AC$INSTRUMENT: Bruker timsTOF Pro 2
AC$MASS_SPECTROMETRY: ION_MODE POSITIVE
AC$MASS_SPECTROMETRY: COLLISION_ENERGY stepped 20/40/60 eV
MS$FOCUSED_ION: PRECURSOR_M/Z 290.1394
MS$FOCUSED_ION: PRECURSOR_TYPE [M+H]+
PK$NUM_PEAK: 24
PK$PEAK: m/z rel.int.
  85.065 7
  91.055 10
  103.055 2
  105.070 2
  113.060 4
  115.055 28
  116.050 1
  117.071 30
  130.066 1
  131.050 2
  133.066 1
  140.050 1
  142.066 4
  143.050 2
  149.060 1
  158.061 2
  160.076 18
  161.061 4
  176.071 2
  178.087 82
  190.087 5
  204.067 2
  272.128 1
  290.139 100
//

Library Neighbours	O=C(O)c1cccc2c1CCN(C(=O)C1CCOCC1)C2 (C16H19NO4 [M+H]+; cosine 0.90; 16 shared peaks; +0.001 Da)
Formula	C16H19NO4
Fragments	178.087 C10H12NO2+; 160.076 C10H10NO+; 117.071 C9H9+; 115.055 C9H7+; 91.055 C7H7+
Smiles	O1CCCC(C(=O)N2CCc3c(cccc3C(=O)O)C2)C1
